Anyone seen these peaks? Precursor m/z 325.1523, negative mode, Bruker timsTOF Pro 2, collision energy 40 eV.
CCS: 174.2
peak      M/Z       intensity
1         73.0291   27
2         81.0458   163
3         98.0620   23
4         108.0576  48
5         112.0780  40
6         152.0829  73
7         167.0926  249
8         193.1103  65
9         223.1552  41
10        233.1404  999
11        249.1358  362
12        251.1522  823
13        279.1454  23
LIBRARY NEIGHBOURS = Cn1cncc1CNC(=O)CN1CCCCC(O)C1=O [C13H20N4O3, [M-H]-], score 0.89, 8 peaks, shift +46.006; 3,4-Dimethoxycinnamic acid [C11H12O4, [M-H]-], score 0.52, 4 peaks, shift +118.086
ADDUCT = [M+HCOO]-
FORMULA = C13H20N4O3
FRAGMENTS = 251.1522 C12H19N4O2-; 249.1358 C12H17N4O2-; 233.1404 C12H17N4O-; 223.1552 C11H19N4O-; 193.1103 C9H13N4O-; 152.0829 C7H10N3O-; 108.0576 C5H6N3-; 81.0458 C4H5N2-
GROUPS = amide; lactam; alcohol; pyrazole
SMILES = Cn1nccc1CNC(=O)CN1CCCCC(O)C1=O
